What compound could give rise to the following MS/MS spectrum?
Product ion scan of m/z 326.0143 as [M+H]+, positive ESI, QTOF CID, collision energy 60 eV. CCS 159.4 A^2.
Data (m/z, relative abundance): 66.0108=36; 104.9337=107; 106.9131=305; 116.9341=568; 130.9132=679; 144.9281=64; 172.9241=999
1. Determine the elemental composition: C12H12BrN3O3
2. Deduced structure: Cc1noc(C2CCN(C(=O)c3ccoc3Br)C2)n1
